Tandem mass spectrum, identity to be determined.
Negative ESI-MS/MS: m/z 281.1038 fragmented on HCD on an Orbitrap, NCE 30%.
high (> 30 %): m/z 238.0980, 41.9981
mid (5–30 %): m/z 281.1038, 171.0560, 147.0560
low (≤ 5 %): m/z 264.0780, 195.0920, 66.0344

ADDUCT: [M-H]-
FORMULA: C15H14N4O2
SMILES: CC(=C1C(=O)Nc2ccc(NC(N)=O)cc21)c1ccc[nH]1
